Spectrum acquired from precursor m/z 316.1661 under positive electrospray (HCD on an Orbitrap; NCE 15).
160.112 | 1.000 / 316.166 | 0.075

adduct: [M+H]+
formula: C17H21N3O3
precursor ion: C17H22N3O3+
smiles: CN(Cc1nc(C(=O)O)co1)C1CCCN(c2ccccc2)C1
